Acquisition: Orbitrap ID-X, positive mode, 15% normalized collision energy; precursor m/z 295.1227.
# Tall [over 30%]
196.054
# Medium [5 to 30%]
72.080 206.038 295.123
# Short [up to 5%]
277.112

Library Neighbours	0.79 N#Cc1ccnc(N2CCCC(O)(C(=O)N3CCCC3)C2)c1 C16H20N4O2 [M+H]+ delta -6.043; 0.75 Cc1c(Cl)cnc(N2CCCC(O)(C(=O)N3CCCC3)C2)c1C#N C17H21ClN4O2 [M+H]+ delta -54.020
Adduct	[M+H]+
Formula	C13H18N4O2S
Smiles	O=c1nc(CN(C)C(=O)C(N)CCC)[nH]c2ccsc12
